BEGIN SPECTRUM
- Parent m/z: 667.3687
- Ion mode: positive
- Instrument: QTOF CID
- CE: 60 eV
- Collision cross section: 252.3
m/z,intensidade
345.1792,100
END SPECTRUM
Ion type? [2M+Na]+
Monoisotopic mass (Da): 322.1893
Molecular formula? C17H26N2O4
Which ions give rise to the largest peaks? 345.1792 C17H26N2NaO4+
